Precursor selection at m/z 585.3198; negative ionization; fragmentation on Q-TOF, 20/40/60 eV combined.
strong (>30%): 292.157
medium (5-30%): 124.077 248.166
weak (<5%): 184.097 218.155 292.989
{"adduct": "[2M-H]-", "neutral_mass": "293.1627", "formula": "C16H23NO4", "fragments": "292.157 C16H22NO4-; 248.166 C15H22NO2-; 124.077 C7H10NO-", "groups": "carboxylic acid, amide, pyrrolidine", "smiles": "O=C(O)C1CN(C(=O)C2CCC3CC32)CC1C1CCOC1"}
